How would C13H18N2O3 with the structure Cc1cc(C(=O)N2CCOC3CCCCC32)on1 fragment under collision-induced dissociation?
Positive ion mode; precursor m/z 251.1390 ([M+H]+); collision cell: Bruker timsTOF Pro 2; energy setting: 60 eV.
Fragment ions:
110.095  3 | 110.024  24 <C5H4NO2+> | 109.041  6 <C5H5N2O+> | 91.054  3 <C7H7+> | 82.029  100 <C4H4NO+> | 81.070  34 <C6H9+> | 79.054  48 <C6H7+> | 77.038  25 <C6H5+> | 72.045  8 <C3H6NO+> | 69.071  2 <C5H9+>
66.047  4 <C5H6+>
